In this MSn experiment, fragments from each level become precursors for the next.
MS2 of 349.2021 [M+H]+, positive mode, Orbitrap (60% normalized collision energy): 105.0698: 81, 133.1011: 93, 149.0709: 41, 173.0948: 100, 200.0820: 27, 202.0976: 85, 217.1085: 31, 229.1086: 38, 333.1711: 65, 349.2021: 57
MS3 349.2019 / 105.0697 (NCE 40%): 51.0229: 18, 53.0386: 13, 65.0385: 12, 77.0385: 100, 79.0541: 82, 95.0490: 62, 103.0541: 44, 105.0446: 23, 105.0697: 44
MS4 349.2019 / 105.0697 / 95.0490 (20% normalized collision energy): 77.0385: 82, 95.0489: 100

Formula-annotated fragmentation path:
C21H25N4O+, minus C13H16N4O gives C8H9+
formula: C21H24N4O
smiles: Cc1cc(C)n(-c2ccc(C(=O)NCc3ccc(C(C)C)cc3)cn2)n1
name: 6-(3,5-DIMETHYL-1H-PYRAZOL-1-YL)-N-{[4-(PROPAN-2-YL)PHENYL]METHYL}PYRIDINE-3-CARBOXAMIDE
